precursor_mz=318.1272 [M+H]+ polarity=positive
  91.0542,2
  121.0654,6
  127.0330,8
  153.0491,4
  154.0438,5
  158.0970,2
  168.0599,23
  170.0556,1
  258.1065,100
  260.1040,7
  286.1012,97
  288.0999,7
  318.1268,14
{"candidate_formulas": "C16H19N3O2S (+0.4 ppm), C13H18ClF2N5 (-6.2 ppm), C8H18ClF2N7O2 (+6.5 ppm), C11H25FNO4PS (-8.4 ppm); 49 CHNOPSFCl formulas within 10 ppm", "formula": "C16H19N3O2S", "fragments": "286.1012 C15H16N3OS+, 258.1065 C14H16N3S+, 168.0599 C7H10N3S+", "smiles": "COC(C(=O)N1CCN(c2nccs2)CC1)c1ccccc1", "instrument": "Bruker timsTOF Pro 2", "collision_energy": "20 eV", "ccs": "169.6"}
